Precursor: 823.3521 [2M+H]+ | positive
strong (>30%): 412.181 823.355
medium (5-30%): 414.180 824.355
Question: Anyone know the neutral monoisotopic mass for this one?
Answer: 411.1729
Question: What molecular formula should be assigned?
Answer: C21H25N5O2S
Question: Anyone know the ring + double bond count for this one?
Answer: 12
Question: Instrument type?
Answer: Bruker timsTOF Pro 2
Question: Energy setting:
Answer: 20 eV
Question: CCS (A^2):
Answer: 266.1
